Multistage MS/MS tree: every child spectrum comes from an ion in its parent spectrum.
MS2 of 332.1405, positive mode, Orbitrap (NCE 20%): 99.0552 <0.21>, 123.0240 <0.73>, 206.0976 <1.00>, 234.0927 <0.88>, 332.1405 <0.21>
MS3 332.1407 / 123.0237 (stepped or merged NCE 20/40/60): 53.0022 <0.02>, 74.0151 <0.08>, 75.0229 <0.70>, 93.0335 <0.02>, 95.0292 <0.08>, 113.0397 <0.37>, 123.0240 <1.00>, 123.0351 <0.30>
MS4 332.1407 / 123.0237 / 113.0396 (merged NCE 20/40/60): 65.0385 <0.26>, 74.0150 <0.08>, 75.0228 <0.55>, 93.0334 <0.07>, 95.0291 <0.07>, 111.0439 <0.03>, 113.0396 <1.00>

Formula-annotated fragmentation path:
C17H19FN3O3+, minus C10H15N3O2 gives C7H4FO+
{"adduct": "[M+H]+", "formula": "C17H18FN3O3", "smiles": "Cc1cc(NC(=O)C2CCN(C(=O)c3ccccc3F)CC2)no1"}
